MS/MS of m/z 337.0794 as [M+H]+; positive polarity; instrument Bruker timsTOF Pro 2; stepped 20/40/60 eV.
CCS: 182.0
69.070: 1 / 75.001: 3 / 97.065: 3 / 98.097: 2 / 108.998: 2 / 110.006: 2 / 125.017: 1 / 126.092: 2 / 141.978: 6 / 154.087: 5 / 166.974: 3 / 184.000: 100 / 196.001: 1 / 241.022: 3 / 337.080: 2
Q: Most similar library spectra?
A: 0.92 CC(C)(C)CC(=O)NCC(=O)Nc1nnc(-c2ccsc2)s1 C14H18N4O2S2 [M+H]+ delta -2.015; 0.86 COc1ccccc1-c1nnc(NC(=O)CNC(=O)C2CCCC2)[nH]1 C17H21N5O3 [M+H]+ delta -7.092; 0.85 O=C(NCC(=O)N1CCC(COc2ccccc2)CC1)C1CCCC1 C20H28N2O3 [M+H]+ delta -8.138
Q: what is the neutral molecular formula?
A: C14H16N4O2S2
Q: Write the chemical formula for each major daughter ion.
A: 241.022 C8H9N4OS2+; 184.000 C6H6N3S2+; 154.087 C8H12NO2+
Q: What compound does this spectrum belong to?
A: 2-(cyclopentylformamido)-N-[5-(thiophen-3-yl)-1,3,4-thiadiazol-2-yl]acetamide
Q: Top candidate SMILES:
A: O=C(CNC(=O)C1CCCC1)Nc1nnc(-c2ccsc2)s1
